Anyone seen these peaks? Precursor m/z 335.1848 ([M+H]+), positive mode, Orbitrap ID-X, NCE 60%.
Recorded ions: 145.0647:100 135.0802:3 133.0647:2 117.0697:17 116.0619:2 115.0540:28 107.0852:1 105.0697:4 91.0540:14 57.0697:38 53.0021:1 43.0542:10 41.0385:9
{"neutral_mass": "334.1780", "precursor_ion": "C19H27O5+", "fragments": "145.0647 C10H9O+, 115.0540 C9H7+, 57.0697 C4H9+", "diagnostic_ions": "57.0697 = butyl cation", "formula": "C19H26O5", "rdbe": "7", "class": "Benzenoids / Phenol esters", "groups": "ester; benzene ring; epoxide", "smiles": "CCC(C)C(=O)Oc1cc(C)ccc1C1(COC(=O)C(C)C)CO1"}
